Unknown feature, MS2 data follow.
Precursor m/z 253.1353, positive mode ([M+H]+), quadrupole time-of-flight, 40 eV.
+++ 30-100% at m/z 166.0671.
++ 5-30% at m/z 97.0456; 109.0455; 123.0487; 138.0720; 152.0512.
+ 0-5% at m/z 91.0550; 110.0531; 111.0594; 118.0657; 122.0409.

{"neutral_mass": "252.1274", "precursor_ion": "C13H18FN2O2+", "fragments": "166.0671 C9H9FNO+, 152.0512 C8H7FNO+, 138.0720 C8H9FN+, 123.0487 C7H6FN+, 97.0456 C6H6F+", "diagnostic_ions": "109.0455 = fluorobenzyl", "formula": "C13H17FN2O2", "rdbe": "6", "groups": "amide, alcohol, aniline nitrogen, benzene ring, aryl fluoride", "smiles": "CN(C)c1ccc(C(=O)NC2CC(O)C2)c(F)c1"}
